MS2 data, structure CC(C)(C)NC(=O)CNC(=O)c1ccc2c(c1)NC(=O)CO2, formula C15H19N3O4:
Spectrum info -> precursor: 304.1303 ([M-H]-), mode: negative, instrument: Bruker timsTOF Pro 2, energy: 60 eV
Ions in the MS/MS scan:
145.041 / 100 (C8H5N2O-); 119.040 / 62 (C7H5NO-); 93.037 / 53; 148.036 / 50; 149.073 / 3 (C8H9N2O-); 236.073 / 3; 170.091 / 2; 39.026 / 2
